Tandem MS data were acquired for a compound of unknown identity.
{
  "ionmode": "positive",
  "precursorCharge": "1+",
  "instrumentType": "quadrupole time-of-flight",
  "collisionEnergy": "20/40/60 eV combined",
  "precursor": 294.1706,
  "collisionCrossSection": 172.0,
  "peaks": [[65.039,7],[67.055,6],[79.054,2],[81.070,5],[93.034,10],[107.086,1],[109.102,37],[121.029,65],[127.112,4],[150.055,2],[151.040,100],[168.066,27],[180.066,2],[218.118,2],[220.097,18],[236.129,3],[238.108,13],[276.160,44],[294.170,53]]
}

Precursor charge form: [M+H]+
Monoisotopic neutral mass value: 293.1627
Proposed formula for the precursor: C16H24NO4+
Elemental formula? C16H23NO4
Please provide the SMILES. CC1(C)CC(NC(=O)c2occ3c2CCOC3)C(C)(C)O1
